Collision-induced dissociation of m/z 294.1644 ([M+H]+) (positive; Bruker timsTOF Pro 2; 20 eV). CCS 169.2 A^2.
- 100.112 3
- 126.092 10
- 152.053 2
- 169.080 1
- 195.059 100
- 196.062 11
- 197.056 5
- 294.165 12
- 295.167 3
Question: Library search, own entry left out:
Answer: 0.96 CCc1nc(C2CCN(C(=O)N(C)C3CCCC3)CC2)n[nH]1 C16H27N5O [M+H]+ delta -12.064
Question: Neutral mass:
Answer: 293.1562
Question: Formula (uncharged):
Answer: C15H23N3OS
Question: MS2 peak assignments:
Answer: 195.059 C9H11N2OS+; 126.092 C7H12NO+
Question: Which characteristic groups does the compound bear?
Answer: urea; pyrrolidine; thiazole
Question: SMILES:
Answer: Cc1nc(C2CCCN2C(=O)N(C)C2CCCC2)cs1
